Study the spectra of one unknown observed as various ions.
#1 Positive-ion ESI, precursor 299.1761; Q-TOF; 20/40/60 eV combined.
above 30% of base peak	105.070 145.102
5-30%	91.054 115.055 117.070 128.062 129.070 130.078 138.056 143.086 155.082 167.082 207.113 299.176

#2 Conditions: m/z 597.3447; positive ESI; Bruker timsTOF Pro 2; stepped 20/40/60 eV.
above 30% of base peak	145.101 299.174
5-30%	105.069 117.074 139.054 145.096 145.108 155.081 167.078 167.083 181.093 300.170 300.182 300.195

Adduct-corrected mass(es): 298.1688 from 299.1761 as [M+H]+; 298.1687 from 597.3447 as [2M+H]+.
Provide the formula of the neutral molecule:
C18H22N2O2
Q: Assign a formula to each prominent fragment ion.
from the [2M+H]+ precursor, 299.174 C18H23N2O2+, 167.083 C8H11N2O2+, 155.081 C7H11N2O2+, 145.101 C11H13+, 105.069 C8H9+
In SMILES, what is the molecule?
Cc1cccc(C2CCCN2C(=O)c2cc(C(C)C)on2)c1
